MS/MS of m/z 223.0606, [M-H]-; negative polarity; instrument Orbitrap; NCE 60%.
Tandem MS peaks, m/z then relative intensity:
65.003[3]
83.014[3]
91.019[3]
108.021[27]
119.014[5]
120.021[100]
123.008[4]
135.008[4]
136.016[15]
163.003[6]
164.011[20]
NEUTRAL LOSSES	C4H8O2 (C4H8O2) to 135.008
FORMULA	C11H12O5
RDBE	6
GROUPS	lactone; phenol; alcohol; methoxy; benzene ring
SMILES	COc1cc(O)c2c(c1)C(O)C(C)OC2=O
